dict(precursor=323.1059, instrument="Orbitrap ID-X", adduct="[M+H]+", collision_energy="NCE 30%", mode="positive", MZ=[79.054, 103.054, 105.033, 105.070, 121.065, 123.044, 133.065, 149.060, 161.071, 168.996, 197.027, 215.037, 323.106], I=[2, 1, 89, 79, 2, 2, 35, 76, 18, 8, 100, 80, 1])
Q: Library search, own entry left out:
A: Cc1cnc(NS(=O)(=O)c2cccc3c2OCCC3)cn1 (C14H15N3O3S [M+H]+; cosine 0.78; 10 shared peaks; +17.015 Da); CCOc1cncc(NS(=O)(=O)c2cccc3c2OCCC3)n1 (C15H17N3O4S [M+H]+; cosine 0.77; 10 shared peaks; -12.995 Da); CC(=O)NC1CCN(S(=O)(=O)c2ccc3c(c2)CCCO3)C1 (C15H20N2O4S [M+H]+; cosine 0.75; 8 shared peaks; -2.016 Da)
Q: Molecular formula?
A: C15H18N2O4S
Q: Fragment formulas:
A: 197.027 C9H9O3S+; 168.996 C7H5O3S+; 133.065 C9H9O+; 105.070 C8H9+; 105.033 C7H5O+
Q: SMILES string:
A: CC(C)c1cc(NS(=O)(=O)c2cccc3c2OCCC3)no1
